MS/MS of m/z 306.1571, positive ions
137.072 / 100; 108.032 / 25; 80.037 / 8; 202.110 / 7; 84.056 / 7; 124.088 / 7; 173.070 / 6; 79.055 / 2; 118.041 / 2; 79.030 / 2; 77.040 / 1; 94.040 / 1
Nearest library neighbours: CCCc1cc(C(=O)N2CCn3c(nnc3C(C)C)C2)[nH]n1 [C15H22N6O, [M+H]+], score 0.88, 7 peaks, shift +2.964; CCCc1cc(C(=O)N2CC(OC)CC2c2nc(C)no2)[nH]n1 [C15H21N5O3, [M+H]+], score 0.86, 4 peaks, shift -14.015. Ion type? [M+H]+. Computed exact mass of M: 305.1488. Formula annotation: C14H19N5O3. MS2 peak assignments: 202.110 C10H12N5+, 137.072 C7H9N2O+, 124.088 C6H10N3+, 84.056 C3H6N3+, 80.037 C4H4N2+. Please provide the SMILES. CCCc1cc(C(=O)Nc2ccn(C(C)(C)C(=O)O)n2)[nH]n1. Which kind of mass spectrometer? Bruker timsTOF Pro 2. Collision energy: 60 eV. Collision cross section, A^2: 174.9.
